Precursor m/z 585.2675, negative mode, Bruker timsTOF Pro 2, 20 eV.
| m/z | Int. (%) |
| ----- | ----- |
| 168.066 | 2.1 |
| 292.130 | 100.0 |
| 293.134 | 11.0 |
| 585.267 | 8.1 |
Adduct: [2M-H]-
Formula: C14H19N3O4
Fragments: 292.130 C14H18N3O4-
Smiles: COc1cc(NC(=O)NC2CCC(C(=O)O)CC2)ccn1
